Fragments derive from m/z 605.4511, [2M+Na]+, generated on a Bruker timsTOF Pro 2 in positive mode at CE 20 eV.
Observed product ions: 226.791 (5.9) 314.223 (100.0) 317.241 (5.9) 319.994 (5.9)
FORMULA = C17H29N3O
